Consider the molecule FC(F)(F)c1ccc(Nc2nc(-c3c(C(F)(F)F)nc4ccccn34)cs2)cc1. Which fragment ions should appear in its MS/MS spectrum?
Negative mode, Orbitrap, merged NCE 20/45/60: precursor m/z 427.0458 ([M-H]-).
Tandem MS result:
S (above 30% of base peak): m/z 185.0330 [C8H4F3N2-]; 427.0444 [C18H9F6N4S-]
M (5-30%): m/z 165.0268 [C8H3F2N2-]; 241.0052 [C10H4F3N2S-]
W (below 5%): m/z 220.9987 [C10H3F2N2S-]
